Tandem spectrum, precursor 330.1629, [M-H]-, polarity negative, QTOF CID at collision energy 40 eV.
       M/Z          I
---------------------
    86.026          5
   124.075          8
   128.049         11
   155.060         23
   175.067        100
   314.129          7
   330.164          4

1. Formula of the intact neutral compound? C18H22FN3O2
2. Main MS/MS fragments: 314.129 C17H17FN3O2-; 175.067 C10H8FN2-; 155.060 C10H7N2-; 124.075 C7H10NO-
3. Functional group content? amide; benzene ring; pyrazole; aryl fluoride
4. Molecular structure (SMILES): Cc1cnn(-c2ccc(C(C)NC(=O)C3CCOCC3)cc2F)c1
